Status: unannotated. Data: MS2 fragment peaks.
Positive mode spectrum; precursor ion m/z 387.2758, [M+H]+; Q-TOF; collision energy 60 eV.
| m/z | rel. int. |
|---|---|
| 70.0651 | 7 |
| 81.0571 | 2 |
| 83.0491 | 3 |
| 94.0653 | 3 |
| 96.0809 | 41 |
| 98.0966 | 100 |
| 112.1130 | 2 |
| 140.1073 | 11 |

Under [M+H]+, neutral M equals 387.2758 - 1.0073 = 386.2685 Da.
formula_candidates=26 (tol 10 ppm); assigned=C22H34N4O2; error=+0.9 ppm; rdbe=8
What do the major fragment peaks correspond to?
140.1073 C8H14NO+, loss of C14H21N3O
98.0966 C6H12N+, loss of C16H23N3O2
96.0809 C6H10N+, loss of C16H25N3O2
70.0651 C4H8N+, loss of C18H27N3O2
Correct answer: Cc1ccc(NC(=O)CC2CCN(C)CC2)cc1NC(=O)CN1CCCCC1 with formula C22H34N4O2
